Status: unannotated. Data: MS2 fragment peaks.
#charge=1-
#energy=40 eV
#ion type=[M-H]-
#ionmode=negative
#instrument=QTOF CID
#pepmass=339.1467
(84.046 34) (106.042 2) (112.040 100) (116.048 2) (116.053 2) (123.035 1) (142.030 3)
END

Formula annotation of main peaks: 112.040 C5H6NO2-; 84.046 C4H6NO-. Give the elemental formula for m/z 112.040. C5H6NO2-. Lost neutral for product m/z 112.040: C13H13N3O. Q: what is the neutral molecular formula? C18H20N4O3. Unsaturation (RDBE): 11. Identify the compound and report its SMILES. CNC(=O)C1CC(=O)N(C2CN(C(=O)Cc3cccc(C#N)c3)C2)C1.
